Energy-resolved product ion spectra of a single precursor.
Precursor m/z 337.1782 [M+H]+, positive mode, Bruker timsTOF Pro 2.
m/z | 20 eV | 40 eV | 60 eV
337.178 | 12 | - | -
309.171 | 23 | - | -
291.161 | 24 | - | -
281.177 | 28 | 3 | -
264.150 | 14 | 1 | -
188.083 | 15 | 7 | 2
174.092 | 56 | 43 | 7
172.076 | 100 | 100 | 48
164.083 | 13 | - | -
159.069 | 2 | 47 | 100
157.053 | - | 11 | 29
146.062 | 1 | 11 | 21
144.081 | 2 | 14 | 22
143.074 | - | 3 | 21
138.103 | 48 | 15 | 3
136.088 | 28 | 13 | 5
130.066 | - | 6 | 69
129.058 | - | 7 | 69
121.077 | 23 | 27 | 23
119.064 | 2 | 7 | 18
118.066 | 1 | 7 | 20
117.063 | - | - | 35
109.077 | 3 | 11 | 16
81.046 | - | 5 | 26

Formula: C18H20N6O
Name: 1-(2-ethylphenyl)-4-[3-(1H-pyrazol-5-yl)pyrrolidine-1-carbonyl]-1H-1,2,3-triazole
Smiles: CCc1ccccc1-n1cc(C(=O)N2CCC(c3ccn[nH]3)C2)nn1
